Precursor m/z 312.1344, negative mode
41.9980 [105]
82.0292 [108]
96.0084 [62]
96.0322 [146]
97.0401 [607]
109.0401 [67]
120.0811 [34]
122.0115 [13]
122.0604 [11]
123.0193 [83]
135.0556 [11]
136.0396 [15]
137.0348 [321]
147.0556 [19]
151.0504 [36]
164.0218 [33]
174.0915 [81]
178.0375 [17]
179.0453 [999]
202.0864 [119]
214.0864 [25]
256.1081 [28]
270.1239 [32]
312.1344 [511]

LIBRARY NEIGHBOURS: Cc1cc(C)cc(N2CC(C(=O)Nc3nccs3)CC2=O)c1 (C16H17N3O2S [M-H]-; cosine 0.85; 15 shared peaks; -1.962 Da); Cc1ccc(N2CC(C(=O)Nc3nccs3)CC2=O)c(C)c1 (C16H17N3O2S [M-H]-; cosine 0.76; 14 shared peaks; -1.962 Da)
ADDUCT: [M-H]-
FORMULA: C17H19N3O3
FRAGMENTS: 202.0864 C12H12NO2-, 179.0453 C8H7N2O3-, 137.0348 C6H5N2O2-, 97.0401 C4H5N2O-, 96.0322 C4H4N2O-
GROUPS: amide, lactam, benzene ring
SMILES: CCc1ccc(N2CC(C(=O)Nc3cc(C)on3)CC2=O)cc1
INSTRUMENT: Orbitrap ID-X
COLLISION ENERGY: merged NCE 20/30/60
